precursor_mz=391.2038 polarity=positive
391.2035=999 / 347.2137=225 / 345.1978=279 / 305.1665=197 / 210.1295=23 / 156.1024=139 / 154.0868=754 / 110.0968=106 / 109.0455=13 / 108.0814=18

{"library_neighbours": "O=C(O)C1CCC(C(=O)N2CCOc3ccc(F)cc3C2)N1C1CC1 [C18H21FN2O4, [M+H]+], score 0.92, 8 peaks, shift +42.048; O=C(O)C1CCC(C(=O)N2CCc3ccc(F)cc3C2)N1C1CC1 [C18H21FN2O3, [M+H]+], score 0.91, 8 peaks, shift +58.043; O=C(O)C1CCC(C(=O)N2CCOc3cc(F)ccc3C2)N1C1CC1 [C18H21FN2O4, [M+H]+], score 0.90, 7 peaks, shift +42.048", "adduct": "[M+H]+", "neutral_mass": "390.1955", "candidate_formulas": "C21H27FN2O4 (+2.7 ppm), C16H33F2O6P (-4.5 ppm), C16H25F3N6O2 (-6.6 ppm); 81 CHNOPSFCl formulas within 10 ppm", "formula": "C21H27FN2O4", "precursor_ion": "C21H28FN2O4+", "fragments": "347.2137 C20H28FN2O2+, 345.1978 C20H26FN2O2+, 305.1665 C17H22FN2O2+, 156.1024 C8H14NO2+, 154.0868 C8H12NO2+, 110.0968 C7H12N+", "neutral_losses": "CO2 (carbon dioxide) to 347.2137; CH2O2 (formic acid (or H2O + CO)) to 345.1978", "smiles": "O=C(O)C1CCC(C(=O)N2CCC(OCc3ccc(F)cc3)CC2)N1C1CC1", "instrument": "Bruker timsTOF Pro 2", "collision_energy": "20 eV", "ccs": "193.1"}
